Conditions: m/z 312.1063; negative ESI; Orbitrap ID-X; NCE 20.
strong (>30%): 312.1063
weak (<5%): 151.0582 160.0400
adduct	[M-H]-
neutral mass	313.1136
formula	C18H19NO2S
smiles	CC(=O)c1cccc(NC(=O)c2csc3c2CCC(C)C3)c1
